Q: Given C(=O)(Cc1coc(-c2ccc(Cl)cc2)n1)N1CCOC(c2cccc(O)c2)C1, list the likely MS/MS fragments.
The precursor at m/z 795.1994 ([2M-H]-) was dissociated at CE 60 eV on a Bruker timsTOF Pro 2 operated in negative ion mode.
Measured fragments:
large (>30%): 397.096. medium (5-30%): 135.046, 178.088, 192.022, 218.001, 236.014. small (<5%): 107.052, 121.030, 148.076.
CCS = 263.4
